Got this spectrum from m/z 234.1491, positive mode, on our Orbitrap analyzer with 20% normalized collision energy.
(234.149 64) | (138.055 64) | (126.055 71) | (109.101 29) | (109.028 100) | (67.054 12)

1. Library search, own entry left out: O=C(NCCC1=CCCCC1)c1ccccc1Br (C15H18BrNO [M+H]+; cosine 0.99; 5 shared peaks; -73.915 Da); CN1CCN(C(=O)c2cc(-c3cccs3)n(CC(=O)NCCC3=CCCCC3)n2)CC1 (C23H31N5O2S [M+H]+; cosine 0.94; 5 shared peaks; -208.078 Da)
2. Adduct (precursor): [M+H-H2O]+
3. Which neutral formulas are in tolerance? C14H21NO3 (+1.0 ppm), C7H21N7OS (-1.8 ppm), C12H23F2NS (+1.8 ppm), C9H22ClN5O (+4.4 ppm); 5 CHNOPSFCl formulas within 5 ppm
4. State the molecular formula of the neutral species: C14H21NO3
5. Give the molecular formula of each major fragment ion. 138.055 C7H8NO2+, 126.055 C6H8NO2+, 109.101 C8H13+, 109.028 C6H5O2+, 67.054 C5H7+
6. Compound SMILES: Cc1ccc(C(=O)NCC2(O)CCCCCC2)o1
7. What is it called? N-[(1-hydroxycycloheptyl)methyl]-5-methylfuran-2-carboxamide
